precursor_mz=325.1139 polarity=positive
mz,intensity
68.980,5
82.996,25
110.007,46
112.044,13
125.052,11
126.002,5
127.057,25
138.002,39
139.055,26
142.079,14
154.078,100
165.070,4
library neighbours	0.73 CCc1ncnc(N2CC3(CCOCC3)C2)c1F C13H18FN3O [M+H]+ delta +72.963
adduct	[M+H]+
formula	C14H17FN4O2S
rdbe	8
smiles	CCOC(=O)c1nc(CNc2ncnc(CC)c2F)sc1C
instrument	Bruker timsTOF Pro 2
collision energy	60 eV
ccs	175.9
